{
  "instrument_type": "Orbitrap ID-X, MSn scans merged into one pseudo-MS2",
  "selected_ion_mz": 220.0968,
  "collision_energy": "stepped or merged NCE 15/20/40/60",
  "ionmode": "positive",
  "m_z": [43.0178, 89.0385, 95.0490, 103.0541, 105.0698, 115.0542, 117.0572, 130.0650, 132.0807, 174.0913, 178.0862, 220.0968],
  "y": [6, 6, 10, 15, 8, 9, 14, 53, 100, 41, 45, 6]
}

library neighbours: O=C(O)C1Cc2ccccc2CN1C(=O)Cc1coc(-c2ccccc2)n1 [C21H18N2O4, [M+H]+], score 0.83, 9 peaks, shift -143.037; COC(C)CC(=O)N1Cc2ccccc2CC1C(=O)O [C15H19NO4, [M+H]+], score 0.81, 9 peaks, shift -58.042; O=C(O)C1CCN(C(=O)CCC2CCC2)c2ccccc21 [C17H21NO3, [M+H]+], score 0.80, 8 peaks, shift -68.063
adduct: [M+H]+
formula: C12H13NO3
precursor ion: C12H14NO3+
fragments: 178.0862 C10H12NO2+; 174.0913 C11H12NO+; 132.0807 C9H10N+; 130.0650 C9H8N+; 103.0541 C8H7+
neutral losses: C2H2O (ketene) to 178.0862; CH2O2 (formic acid (or H2O + CO)) to 174.0913
rdbe: 7
smiles: CC(=O)N1Cc2ccccc2CC1C(=O)O
